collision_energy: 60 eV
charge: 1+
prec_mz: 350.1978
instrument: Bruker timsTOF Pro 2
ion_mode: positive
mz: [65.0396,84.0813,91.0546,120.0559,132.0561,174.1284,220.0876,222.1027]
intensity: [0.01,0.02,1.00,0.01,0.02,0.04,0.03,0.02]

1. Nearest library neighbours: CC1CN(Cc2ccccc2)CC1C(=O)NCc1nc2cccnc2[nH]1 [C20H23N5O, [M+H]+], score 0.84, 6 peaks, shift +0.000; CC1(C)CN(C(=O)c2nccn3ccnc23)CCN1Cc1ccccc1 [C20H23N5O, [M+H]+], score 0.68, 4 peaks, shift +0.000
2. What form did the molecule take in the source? [M+H]+
3. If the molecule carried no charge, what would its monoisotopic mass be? 349.1903
4. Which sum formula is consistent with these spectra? C20H23N5O
5. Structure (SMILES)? O=C(NCc1nc2cccnc2[nH]1)C1CCCCN1Cc1ccccc1
